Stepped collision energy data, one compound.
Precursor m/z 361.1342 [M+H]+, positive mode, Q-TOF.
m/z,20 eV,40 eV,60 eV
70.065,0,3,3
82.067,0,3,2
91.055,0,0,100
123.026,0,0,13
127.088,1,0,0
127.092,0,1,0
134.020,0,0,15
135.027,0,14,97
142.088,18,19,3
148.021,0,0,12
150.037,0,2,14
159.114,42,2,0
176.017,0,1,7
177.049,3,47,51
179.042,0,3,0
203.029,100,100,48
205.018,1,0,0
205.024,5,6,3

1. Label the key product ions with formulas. 203.029 C10H7N2OS+, 177.049 C9H9N2S+, 159.114 C7H15N2O2+, 142.088 C7H12NO2+
2. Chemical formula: C17H20N4O3S
3. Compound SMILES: COC(=O)N1CCC(NC(=O)Nc2nc(-c3ccccc3)cs2)CC1
4. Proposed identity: methyl 4-{[(4-phenyl-1,3-thiazol-2-yl)carbamoyl]amino}piperidine-1-carboxylate
